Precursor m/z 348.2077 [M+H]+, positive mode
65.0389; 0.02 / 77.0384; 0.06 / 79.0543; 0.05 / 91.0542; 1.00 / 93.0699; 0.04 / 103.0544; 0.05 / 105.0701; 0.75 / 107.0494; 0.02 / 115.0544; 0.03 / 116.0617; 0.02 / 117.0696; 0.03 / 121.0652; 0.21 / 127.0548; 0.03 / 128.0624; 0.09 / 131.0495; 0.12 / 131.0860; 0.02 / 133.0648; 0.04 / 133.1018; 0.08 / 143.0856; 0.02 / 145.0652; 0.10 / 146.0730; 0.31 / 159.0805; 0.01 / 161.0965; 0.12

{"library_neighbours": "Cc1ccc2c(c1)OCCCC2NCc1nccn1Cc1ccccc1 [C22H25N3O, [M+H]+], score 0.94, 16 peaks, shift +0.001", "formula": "C22H25N3O", "precursor_ion": "C22H26N3O+", "diagnostic_ions": "91.0542 = benzyl/tropylium, 77.0384 = phenyl", "rdbe": "12", "smiles": "Cc1cccc2c1OCCCC2NCc1nccn1Cc1ccccc1", "instrument": "Bruker timsTOF Pro 2", "collision_energy": "60 eV", "ccs": "179.1"}
